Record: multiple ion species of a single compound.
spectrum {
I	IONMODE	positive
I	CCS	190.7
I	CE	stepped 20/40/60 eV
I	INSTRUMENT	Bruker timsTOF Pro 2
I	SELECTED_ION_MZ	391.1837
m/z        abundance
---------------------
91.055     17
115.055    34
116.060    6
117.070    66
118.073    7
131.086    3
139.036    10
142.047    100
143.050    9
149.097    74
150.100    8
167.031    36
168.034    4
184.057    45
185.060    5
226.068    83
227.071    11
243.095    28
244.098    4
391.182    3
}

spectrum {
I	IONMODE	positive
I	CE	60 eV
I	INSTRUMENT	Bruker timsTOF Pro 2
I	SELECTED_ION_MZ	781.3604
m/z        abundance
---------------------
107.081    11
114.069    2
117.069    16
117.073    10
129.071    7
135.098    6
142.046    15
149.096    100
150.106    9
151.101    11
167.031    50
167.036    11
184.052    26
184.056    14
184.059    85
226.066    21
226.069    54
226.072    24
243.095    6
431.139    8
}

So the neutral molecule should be 390.1764 from 391.1837 as [M+H]+; 390.1766 from 781.3604 as [2M+H]+.
Formula	C21H24F2N2O3
Fragments	from the [2M+H]+ precursor, 149.096 C10H13O+; 117.069 C9H9+
Smiles	O=C(C)NC(CC(=O)NC(C)(COC)c1ccccc1)c1c(F)cccc1F
